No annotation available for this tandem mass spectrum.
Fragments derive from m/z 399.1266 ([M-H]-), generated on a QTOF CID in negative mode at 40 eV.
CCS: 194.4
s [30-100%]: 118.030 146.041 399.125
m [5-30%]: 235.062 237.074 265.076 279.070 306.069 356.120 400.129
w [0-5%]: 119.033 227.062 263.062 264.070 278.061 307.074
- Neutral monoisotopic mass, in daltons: 400.1336
- Annotate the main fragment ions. 356.120 C22H15FN3O-, 146.041 C9H5FN-, 118.030 C7H4NO-
- Based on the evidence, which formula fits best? C23H17FN4O2
- SMILES: O=C1c2[nH]nc(-c3ccccc3O)c2C(c2ccc(F)cc2)N1Cc1cccnc1
